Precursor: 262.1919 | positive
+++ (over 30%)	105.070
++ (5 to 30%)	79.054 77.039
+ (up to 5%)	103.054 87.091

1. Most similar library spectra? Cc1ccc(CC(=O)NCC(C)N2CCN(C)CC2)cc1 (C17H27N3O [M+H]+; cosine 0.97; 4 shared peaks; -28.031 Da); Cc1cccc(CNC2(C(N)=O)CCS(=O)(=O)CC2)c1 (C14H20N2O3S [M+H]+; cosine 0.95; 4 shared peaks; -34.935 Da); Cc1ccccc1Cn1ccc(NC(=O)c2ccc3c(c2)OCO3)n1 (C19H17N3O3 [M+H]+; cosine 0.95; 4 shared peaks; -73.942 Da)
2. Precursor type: [M+H]+
3. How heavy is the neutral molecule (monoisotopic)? 261.1841
4. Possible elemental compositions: C15H23N3O (+2.0 ppm), C12H24FN3O2 (-2.4 ppm), C13H28NO2P (-4.4 ppm), C8H20FN9 (+7.9 ppm); 5 CHNOPSFCl formulas within 10 ppm
5. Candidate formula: C15H23N3O
6. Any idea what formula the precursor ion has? C15H24N3O+
7. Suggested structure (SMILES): Cc1ccccc1CN1CCN(C(=O)C(C)N)CC1
8. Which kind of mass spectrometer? Bruker timsTOF Pro 2
9. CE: 40 eV
10. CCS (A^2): 163.6
